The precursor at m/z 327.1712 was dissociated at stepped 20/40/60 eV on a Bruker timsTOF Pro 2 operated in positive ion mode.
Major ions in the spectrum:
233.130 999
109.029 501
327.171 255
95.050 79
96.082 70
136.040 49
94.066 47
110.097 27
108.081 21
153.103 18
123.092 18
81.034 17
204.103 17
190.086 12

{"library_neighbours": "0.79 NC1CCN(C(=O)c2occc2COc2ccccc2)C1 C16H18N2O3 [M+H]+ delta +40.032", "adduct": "[M+H]+", "neutral_mass": "326.1630", "candidate_formulas": "C19H22N2O3 (+2.7 ppm), C9H23FN8O2S (-2.9 ppm), C14H31ClN2S2 (+6.8 ppm), C12H27FN4OS2 (+8.9 ppm); 40 CHNOPSFCl formulas within 10 ppm", "formula": "C19H22N2O3", "smiles": "O=C(c1occc1COc1ccccc1)N1CCC2(CCNC2)C1", "name": "2-[3-(phenoxymethyl)furan-2-carbonyl]-2,7-diazaspiro[4.4]nonane"}
